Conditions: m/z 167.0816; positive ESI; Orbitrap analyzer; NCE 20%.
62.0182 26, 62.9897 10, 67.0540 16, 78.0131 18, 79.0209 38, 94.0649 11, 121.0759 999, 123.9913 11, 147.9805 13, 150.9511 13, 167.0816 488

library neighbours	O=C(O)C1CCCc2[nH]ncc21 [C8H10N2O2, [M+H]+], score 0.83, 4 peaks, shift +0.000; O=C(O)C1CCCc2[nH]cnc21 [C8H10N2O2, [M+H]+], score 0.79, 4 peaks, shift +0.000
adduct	[M+H]+
formula	C8H10N2O2
rdbe	5
smiles	n1cc(C2CC2)cn1CC(=O)O
